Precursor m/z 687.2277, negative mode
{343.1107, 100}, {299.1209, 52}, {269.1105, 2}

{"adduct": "[2M-H]-", "neutral_mass": "344.1172", "formula": "C18H17FN2O4", "instrument": "Bruker timsTOF Pro 2", "collision_energy": "40 eV", "ccs": "249.9"}
